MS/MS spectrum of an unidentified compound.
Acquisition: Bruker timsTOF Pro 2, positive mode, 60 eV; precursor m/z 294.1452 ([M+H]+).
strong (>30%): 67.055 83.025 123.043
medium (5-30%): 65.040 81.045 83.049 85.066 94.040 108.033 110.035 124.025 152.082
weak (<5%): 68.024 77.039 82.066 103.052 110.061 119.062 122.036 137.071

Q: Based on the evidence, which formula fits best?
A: C14H19N3O4
Q: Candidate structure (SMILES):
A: CCCc1nc(-c2noc(COC3CCOCC3)n2)co1
Q: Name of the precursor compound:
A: 5-[(oxan-4-yloxy)methyl]-3-(2-propyl-1,3-oxazol-4-yl)-1,2,4-oxadiazole
